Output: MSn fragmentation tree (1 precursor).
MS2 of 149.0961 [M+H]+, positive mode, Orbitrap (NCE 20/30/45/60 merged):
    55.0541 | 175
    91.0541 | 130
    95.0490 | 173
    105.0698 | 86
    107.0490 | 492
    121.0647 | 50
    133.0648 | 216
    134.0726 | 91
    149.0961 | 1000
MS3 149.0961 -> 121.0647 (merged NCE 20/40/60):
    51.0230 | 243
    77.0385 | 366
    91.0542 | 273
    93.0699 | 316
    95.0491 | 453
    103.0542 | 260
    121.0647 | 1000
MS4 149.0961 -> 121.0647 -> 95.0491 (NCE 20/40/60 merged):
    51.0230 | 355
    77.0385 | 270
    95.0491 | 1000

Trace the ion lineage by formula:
C10H13O+ -(C2H4)-> C8H9O+ -(C2H2)-> C6H7O+
- Formula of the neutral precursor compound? C10H12O
- Which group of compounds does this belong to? Hydrocarbon derivatives / Tropones
- Which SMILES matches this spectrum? CC(C)c1cccc(=O)cc1
- Library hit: Nezukone
